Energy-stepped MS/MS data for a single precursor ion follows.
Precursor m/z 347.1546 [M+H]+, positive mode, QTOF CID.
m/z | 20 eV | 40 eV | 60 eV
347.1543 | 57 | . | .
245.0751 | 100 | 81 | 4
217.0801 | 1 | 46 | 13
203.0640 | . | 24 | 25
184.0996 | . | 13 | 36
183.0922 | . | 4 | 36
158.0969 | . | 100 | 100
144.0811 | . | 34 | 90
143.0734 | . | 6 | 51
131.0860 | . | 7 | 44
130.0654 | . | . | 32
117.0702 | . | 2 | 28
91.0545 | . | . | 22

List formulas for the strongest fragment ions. 245.0751 C13H13N2OS+, 217.0801 C12H13N2S+, 203.0640 C11H11N2S+, 91.0545 C7H7+. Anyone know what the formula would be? C17H22N4O2S. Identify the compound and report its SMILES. n1ccn(-c2ccc(C)cc2C)c1SCC(=O)NCC(=O)NCC. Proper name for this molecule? 2-(2-{[1-(2,4-dimethylphenyl)-1H-imidazol-2-yl]sulfanyl}acetamido)-N-ethylacetamide.
